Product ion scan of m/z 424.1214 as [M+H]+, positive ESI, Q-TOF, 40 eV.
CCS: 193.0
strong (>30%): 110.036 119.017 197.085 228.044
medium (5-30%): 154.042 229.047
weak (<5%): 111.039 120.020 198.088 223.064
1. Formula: C18H22ClN5O3S
2. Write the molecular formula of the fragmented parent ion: C18H23ClN5O3S+
3. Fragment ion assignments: 197.085 C10H14ClN2+; 119.017 C4H7O2S+; 110.036 C4H4N3O+
4. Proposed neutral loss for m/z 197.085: C8H9N3O3S
5. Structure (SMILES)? O=C(Nc1ccnn1C1CCS(=O)(=O)C1)N1CCN(c2cccc(Cl)c2)CC1
